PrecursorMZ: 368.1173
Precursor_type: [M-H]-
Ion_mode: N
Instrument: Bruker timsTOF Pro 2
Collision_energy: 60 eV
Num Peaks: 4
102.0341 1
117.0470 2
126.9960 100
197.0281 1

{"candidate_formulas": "C20H20ClN3O2 (+0.5 ppm), C18H19N5O2S (-3.7 ppm), C10H20FN7O5S (+4.1 ppm), C18H19ClF3N3 (+7.1 ppm); 91 CHNOPSFCl formulas within 10 ppm", "formula": "C20H20ClN3O2", "precursor_ion": "C20H19ClN3O2-", "fragments": "126.9960 C6H4ClO-", "rdbe": "12", "groups": "amide, aniline nitrogen, nitrile, benzene ring, piperidine, aryl chloride", "name": "4-({2-[4-(2-chlorophenoxy)piperidin-1-yl]-2-oxoethyl}amino)benzonitrile", "smiles": "N#Cc1ccc(NCC(=O)N2CCC(Oc3ccccc3Cl)CC2)cc1"}
